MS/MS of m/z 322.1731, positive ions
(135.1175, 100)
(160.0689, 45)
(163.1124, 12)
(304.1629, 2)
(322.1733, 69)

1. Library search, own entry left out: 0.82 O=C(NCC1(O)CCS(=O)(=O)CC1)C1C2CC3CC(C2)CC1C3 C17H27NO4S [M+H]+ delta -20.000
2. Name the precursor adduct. [M+H]+
3. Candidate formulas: C9H23ClF3N7 (+0.8 ppm), C17H21F2N3O (+1.7 ppm), C15H26F2NO2P (-3.4 ppm); 25 CHNOPSFCl formulas within 10 ppm
4. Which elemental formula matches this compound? C17H21F2N3O
5. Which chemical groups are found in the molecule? amide, pyrimidine
6. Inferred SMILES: O=C(NCc1nccc(C(F)F)n1)C1C2CC3CC(C2)CC1C3
7. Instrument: Bruker timsTOF Pro 2
8. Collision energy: 20 eV
9. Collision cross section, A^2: 176.7
